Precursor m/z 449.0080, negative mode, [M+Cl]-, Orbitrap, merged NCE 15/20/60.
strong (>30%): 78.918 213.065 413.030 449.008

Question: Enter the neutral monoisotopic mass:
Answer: 414.0379
Question: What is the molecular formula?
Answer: C20H16BrFN2O2
Question: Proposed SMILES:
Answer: Cn1cc(C(=O)NC2CC2c2ccc(Br)c(F)c2)c2ccccc2c1=O
